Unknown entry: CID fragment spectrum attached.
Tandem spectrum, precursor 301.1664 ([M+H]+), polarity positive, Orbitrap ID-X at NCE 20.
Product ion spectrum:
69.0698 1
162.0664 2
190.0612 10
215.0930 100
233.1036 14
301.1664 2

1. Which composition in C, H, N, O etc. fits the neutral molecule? C16H20N4O2
2. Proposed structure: CCC1(C)COCCN1C(=O)c1cc(-n2cccn2)ccn1
